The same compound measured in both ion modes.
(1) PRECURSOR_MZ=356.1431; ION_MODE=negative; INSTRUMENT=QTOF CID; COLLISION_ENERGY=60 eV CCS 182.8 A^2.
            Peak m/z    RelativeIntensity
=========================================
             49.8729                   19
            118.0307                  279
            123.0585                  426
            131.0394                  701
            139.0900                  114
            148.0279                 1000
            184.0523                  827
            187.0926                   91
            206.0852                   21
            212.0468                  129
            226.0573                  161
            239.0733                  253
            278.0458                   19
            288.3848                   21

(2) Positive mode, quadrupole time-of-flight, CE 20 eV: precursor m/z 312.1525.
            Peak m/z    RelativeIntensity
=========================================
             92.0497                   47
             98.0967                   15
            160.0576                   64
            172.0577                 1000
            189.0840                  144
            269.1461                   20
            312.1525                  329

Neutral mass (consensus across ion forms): 311.1449 from 356.1431 as [M+HCOO]-; 311.1452 from 312.1525 as [M+H]+
{"formula": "C15H19F2N3O2", "fragments": "from the [M+HCOO]- precursor, 226.0573 C10H8F2N2O2-, 148.0279 C7H4N2O2-", "smiles": "C#CC(NC(=O)NCc1cccnc1OCC(F)F)C(C)C", "name": "1-{[2-(2,2-difluoroethoxy)pyridin-3-yl]methyl}-3-(4-methylpent-1-yn-3-yl)urea"}
